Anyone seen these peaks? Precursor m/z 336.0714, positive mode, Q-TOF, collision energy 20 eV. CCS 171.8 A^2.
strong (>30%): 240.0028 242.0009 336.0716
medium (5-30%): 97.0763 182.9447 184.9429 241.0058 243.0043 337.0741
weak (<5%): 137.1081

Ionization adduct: [M+H]+. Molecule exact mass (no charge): 335.0633. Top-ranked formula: C15H18BrN3O. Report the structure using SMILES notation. Cc1cc(C)n(C(C)CNC(=O)c2cccc(Br)c2)n1.
